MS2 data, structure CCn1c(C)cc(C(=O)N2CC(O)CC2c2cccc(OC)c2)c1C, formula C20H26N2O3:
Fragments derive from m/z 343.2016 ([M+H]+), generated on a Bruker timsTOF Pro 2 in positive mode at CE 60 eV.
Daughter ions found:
**Strong [over 30%]** 120.057 [C8H8O+], 122.060 [C7H8NO+], 150.092 [C9H12NO+]
**Medium [5 to 30%]** 77.039 [C6H5+], 79.054 [C6H7+], 91.054 [C7H7+], 94.065 [C6H8N+], 96.081 [C6H10N+], 103.055 [C8H7+], 105.070 [C8H9+], 107.073 [C7H9N+], 115.054 [C9H7+], 116.062 [C9H8+], 124.112 [C8H14N+], 127.055 [C10H7+], 128.062 [C10H8+], 135.081 [C9H11O+], 144.057 [C10H8O+], 159.068 [C10H9NO+], 160.053 [C10H8O2+]
CCS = 185.3
